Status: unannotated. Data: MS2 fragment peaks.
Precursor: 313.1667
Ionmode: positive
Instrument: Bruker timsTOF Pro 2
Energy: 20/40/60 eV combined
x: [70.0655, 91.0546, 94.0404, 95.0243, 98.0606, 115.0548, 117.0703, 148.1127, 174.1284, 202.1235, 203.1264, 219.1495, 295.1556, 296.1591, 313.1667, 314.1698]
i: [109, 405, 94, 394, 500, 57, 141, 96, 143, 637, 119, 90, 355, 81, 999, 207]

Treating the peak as [M+H]+ leaves a neutral of 313.1667 - 1.0073 = 312.1594 Da.
Got 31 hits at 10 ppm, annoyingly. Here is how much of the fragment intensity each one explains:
C14H21FN4O3 -1.1 ppm, 78%
C17H20N4O2 +2.6 ppm, 88%
C10H17FN10O +7.5 ppm, 88%
Coverage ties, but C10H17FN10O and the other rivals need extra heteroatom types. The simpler C17H20N4O2 is right (+2.6 ppm; RDBE 10).
What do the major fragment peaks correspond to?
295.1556 C17H19N4O+, loss of water (H2O)
202.1235 C13H16NO+, loss of C4H5N3O
174.1284 C12H16N+, loss of C5H5N3O2
148.1127 C10H14N+, loss of C7H7N3O2
117.0703 C9H9+, loss of C8H12N4O2
98.0606 C5H8NO+, loss of C12H13N3O
95.0243 C4H3N2O+, loss of C13H18N2O
91.0546 C7H7+, loss of C10H14N4O2; benzyl/tropylium
70.0655 C4H8N+, loss of C13H13N3O2; pyrrolinium (proline/pyrrolidine immonium)
ID: O=C(NC1CCN(CCCc2ccccc2)C1=O)c1cc[nH]n1  FORMULA: C17H20N4O2
